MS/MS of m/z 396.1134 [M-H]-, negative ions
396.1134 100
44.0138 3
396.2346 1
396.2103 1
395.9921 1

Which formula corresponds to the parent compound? C19H19N5O3S. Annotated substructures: lactam; aniline nitrogen; sulfonamide; benzene ring. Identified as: N-[4-(4-methyl-4H-1,2,4-triazol-3-yl)phenyl]-4-(2-oxopyrrolidin-1-yl)benzenesulfonamide. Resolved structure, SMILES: c1cc(S(=O)(=O)Nc2ccc(-c3nncn3C)cc2)ccc1N1CCCC1=O. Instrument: Orbitrap ID-X. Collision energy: NCE 20%.
